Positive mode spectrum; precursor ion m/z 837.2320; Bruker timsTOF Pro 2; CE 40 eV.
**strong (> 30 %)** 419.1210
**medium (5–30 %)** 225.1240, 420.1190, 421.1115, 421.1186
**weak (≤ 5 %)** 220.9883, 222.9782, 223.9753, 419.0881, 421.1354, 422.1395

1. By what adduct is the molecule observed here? [2M+H]+
2. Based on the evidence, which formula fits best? C21H23ClN2O3S
3. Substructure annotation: amide; benzene ring; piperidine; morpholine; thiophene; aryl chloride
4. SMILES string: O=C(c1ccc(-c2ccc(Cl)cc2)s1)N1CCCC(C(=O)N2CCOCC2)C1
